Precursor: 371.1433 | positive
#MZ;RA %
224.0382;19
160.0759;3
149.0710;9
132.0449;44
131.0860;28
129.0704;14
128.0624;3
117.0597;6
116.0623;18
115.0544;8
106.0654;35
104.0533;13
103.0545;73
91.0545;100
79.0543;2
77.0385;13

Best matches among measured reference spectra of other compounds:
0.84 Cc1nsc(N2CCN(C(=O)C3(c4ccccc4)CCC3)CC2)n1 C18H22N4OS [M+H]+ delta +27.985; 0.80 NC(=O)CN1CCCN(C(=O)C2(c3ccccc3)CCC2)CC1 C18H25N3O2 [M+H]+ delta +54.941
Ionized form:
[M+H]+
What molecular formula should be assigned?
C20H22N2O3S
Diagnostic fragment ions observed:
77.0385 = phenyl
Structure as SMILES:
c1cc(N2CCCS2(=O)=O)ccc1C(=O)NC1(c2ccccc2)CCC1
What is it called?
4-(1,1-dioxo-1lambda6,2-thiazolidin-2-yl)-N-(1-phenylcyclobutyl)benzamide
Instrument:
Bruker timsTOF Pro 2
Energy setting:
60 eV
Collision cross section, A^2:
193.3
